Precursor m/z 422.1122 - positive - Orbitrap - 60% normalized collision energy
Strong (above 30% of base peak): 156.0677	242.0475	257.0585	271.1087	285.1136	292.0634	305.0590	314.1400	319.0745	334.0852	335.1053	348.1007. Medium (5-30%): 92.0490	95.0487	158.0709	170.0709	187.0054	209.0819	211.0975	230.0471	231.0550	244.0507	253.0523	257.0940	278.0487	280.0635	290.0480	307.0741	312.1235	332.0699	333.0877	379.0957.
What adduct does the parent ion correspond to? [M+H]+
Monoisotopic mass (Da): 421.1054
Proposed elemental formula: C20H16ClN7O2
Give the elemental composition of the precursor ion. C20H17ClN7O2+
What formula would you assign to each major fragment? 242.0475 C13H9ClN3+, 230.0471 C12H9ClN3+, 187.0054 C10H4ClN2+
What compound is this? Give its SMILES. N(C)(CC(=O)O)c1ncc(-c2nnnn2-c2ccccc2)c(-c2ccc(Cl)cc2)n1
